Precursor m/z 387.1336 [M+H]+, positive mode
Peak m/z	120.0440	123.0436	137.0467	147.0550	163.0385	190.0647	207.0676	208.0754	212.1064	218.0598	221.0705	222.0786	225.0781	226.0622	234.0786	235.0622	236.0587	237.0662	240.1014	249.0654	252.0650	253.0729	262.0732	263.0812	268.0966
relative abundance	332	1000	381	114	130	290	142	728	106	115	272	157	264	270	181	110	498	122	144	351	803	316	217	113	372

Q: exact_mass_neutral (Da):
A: 386.1267
Q: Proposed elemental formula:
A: C23H18N2O4
Q: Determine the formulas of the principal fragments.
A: 262.0732 C16H10N2O2+; 249.0654 C15H9N2O2+; 237.0662 C14H9N2O2+; 236.0587 C14H8N2O2+; 234.0786 C15H10N2O+; 222.0786 C14H10N2O+; 221.0705 C14H9N2O+; 147.0550 C8H7N2O+
Q: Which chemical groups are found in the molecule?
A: phenol, methoxy, benzene ring, pyrimidine
Q: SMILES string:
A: c1(=O)c2ccccc2nc(C=Cc2ccc(O)c(O)c2)n1-c1ccccc1OC
Q: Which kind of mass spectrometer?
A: Orbitrap ID-X
Q: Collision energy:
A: NCE 60%
